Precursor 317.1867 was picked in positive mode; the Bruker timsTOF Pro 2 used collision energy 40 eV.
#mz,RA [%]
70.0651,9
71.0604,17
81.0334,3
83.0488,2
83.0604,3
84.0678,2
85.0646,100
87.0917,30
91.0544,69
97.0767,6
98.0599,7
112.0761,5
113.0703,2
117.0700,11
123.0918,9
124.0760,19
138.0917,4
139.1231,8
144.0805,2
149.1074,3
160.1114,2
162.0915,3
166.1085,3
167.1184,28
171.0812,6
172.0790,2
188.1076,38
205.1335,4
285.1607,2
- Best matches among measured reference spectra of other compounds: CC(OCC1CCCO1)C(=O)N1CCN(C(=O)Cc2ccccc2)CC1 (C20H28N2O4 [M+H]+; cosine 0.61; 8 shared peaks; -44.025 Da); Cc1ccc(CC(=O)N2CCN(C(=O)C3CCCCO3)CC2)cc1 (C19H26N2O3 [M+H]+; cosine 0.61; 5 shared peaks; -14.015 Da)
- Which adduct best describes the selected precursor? [M+H]+
- Give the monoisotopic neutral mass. 316.1787
- Determine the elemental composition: C18H24N2O3
- Molecular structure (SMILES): COC1(C(=O)N2CCN(C(=O)Cc3ccccc3)CC2)CCC1
